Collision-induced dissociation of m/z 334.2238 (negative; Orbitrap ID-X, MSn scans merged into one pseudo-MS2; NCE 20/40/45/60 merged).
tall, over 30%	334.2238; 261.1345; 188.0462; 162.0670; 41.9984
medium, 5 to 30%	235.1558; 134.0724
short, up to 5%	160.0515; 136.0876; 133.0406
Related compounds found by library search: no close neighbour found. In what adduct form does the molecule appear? [M-H]-. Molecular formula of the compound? C17H29N5O2. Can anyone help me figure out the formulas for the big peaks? 261.1345 C13H17N4O2-, 235.1558 C12H19N4O-, 188.0462 C9H6N3O2-, 162.0670 C8H8N3O-, 134.0724 C7H8N3-, 41.9984 CNO-. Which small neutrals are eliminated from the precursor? C4H11N (diethylamine) to 261.1345. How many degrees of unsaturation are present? 6. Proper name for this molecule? N'-(5-{[(diethylamino)carbonyl]amino}-2,6-dimethyl-3-pyridinyl)-N,N-diethylurea. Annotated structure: CCN(CC)C(=O)Nc1cc(NC(=O)N(CC)CC)c(C)nc1C.
